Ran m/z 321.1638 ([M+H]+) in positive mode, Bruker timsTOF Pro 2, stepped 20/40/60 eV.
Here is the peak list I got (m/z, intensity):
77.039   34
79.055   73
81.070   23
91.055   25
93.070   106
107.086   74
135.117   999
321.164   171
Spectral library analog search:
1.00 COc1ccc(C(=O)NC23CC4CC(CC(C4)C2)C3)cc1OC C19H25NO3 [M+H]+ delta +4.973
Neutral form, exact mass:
320.1558
Neutral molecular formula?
C17H24N2O2S
What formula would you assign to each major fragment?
135.117 C10H15+, 107.086 C8H11+, 93.070 C7H9+, 79.055 C6H7+
Candidate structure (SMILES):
C12CC3CC(C1)CC(NC(=O)CSCc1cc(C)on1)(C2)C3
